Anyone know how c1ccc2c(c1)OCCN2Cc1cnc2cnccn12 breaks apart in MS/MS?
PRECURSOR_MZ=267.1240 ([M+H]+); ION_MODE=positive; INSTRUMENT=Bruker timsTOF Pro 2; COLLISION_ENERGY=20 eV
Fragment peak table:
strong (>30%): 132.0561 [C7H6N3+] 133.0639 [C9H9O+] 148.0759 [C9H10NO+] 267.1250 [C15H15N4O+]
medium (5-30%): 120.0556 [C6H6N3+]
weak (<5%): 135.0681
CCS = 161.5
